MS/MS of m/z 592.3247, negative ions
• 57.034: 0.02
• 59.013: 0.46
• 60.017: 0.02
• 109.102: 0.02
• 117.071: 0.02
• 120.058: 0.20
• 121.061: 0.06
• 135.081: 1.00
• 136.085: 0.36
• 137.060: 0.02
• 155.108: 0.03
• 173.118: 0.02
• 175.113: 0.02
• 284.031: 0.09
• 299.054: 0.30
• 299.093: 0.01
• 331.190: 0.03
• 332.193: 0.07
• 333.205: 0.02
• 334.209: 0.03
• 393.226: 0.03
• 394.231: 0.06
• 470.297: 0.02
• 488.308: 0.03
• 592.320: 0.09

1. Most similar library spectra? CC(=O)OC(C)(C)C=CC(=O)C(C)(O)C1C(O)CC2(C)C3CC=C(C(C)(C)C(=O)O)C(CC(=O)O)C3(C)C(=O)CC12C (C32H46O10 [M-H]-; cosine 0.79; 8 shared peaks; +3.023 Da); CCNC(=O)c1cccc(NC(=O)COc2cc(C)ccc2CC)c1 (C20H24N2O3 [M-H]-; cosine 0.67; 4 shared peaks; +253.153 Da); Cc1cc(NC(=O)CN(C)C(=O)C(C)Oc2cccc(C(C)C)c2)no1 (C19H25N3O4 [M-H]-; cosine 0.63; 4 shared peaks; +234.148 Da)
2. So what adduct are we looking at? [M]-
3. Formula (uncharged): C32H48O10
4. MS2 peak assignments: 135.081 C9H11O-, 120.058 C8H8O-, 59.013 C2H3O2-
5. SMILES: C(C)(C)(C(=O)O)C1=CCC2C(C)(C(=O)CC3(C)C(C(C)(O)C(=O)CCC(C)(C)OC(C)=O)C(O)CC23C)C1CC(=O)O
6. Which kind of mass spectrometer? Orbitrap ID-X
7. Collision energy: stepped or merged NCE 20/30/60
